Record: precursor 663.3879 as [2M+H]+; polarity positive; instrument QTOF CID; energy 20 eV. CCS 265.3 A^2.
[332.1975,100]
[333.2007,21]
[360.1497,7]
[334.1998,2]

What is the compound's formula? C18H25N3O3
Elemental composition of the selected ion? C36H51N6O6+
